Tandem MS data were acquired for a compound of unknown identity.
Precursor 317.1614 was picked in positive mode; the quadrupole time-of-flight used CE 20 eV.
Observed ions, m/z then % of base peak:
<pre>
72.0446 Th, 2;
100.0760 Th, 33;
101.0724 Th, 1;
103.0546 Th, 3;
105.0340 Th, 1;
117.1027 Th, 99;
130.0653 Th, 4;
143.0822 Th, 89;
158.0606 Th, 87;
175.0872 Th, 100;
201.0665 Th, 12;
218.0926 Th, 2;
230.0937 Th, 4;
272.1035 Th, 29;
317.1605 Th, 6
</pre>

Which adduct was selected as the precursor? [M+H]+. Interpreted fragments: 175.0872 C10H11N2O+, 158.0606 C10H8NO+, 143.0822 C6H11N2O2+, 117.1027 C5H13N2O+, 100.0760 C5H10NO+. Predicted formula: C16H20N4O3. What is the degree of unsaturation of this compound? 9. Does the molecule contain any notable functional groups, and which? amide, urea, benzene ring. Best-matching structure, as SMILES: CN(C)C(=O)CCNC(=O)NCc1coc(-c2ccccc2)n1.
